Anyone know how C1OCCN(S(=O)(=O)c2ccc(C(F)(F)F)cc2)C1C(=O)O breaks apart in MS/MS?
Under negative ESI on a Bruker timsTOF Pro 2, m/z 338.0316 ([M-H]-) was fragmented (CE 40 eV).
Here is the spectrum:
MINOR (up to 5%): 224.9835. MODERATE (5 to 30%): 208.9887 [C7H4F3O2S-]. MAJOR (over 30%): 145.0274 [C7H4F3-] 161.0222.
Collision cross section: 177.6
